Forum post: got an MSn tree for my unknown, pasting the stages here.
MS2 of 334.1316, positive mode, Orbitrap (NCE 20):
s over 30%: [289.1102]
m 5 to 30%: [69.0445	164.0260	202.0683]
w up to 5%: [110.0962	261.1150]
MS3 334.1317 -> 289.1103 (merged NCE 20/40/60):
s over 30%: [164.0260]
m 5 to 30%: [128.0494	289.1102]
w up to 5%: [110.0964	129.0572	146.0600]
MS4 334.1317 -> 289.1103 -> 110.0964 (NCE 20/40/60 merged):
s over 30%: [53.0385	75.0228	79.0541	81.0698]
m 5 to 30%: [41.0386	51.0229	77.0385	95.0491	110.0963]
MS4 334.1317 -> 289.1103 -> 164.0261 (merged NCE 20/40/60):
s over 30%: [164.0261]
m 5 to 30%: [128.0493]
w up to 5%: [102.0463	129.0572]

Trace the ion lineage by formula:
C17H21ClN3O2+ -(CH3NO)-> C16H18ClN2O+ -(C9H6ClNO)-> C7H12N+
C17H21ClN3O2+ -(CH3NO)-> C16H18ClN2O+ -(C7H11NO)-> C9H7ClN+
adduct	[M+H]+
formula	C17H20ClN3O2
smiles	NC(=O)C1(NC(=O)Cn2ccc3ccc(Cl)cc32)CCCCC1
